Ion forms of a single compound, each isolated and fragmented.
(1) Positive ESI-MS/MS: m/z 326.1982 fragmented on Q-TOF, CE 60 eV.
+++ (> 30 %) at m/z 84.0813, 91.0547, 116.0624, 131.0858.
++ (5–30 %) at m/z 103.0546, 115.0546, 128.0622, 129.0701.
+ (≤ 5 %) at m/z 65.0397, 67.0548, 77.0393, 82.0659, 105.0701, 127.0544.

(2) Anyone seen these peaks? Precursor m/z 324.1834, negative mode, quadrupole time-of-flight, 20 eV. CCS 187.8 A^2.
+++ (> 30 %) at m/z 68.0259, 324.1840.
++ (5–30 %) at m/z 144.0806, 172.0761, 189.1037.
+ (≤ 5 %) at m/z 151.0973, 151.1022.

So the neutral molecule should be 325.1909 from 326.1982 as [M+H]+, 325.1907 from 324.1834 as [M-H]-.
{"formula": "C18H23N5O", "fragments": "from the [M-H]- precursor, 189.1037 C11H13N2O-, 172.0761 C11H10NO-, 144.0806 C10H10N-, 68.0259 C2H2N3-", "smiles": "O=C(NCc1ccc(C2CC2)cc1)N1CCCC(n2cncn2)C1"}
